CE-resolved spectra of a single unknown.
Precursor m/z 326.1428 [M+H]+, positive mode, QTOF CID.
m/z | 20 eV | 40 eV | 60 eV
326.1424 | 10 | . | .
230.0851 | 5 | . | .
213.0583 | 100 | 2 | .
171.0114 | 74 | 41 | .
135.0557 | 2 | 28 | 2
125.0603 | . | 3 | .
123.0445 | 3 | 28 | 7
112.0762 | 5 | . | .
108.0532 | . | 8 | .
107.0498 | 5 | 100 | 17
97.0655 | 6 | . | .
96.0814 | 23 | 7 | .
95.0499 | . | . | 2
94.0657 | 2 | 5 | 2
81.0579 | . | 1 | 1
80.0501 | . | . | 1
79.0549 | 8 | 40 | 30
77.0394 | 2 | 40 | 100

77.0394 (C6H5+) becomes the base peak at high energy, while 213.0583 (C10H13O3S+) holds that role at low energy.
Fragments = 213.0583 C10H13O3S+; 171.0114 C7H7O3S+; 107.0498 C7H7O+; 96.0814 C6H10N+; 79.0549 C6H7+; 77.0394 C6H5+
Formula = C16H23NO4S
Smiles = Cc1cc(S(=O)(=O)N2CC3C(CO)C3C2)ccc1OC(C)C
